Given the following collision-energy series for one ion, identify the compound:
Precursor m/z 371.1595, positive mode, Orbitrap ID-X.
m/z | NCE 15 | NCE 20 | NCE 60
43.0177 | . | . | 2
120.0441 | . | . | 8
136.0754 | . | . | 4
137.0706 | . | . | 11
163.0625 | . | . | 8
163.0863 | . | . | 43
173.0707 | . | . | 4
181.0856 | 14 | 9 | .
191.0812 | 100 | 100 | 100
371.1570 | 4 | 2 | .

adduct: [M+H]+
formula: C20H22N2O5
smiles: COc1ccc(C(=O)CCNc2ccc3c(c2)OC(C)C(=O)N3)cc1OC
name: 7-{[3-(3,4-dimethoxyphenyl)-3-oxopropyl]amino}-2-methyl-2H-1,4-benzoxazin-3(4H)-one
